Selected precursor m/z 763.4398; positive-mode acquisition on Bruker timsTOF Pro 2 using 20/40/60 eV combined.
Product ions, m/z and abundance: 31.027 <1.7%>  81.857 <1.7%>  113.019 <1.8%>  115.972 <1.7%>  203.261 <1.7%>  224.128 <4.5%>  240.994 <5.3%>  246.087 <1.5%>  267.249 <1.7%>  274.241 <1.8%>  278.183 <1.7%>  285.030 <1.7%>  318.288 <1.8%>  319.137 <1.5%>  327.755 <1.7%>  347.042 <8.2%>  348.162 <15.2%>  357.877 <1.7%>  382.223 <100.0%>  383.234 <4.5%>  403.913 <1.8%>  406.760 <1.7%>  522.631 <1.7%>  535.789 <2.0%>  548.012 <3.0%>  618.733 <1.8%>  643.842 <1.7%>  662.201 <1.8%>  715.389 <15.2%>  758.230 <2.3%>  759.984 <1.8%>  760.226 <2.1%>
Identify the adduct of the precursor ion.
[2M+H]+
Which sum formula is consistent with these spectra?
C21H27N5O2
Assigned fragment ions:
382.223 C21H28N5O2+
Candidate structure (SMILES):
n1cc(C(=O)N(CCc2ccc(OC)cc2)CC(C)(C)C)cc2nnn(C)c12
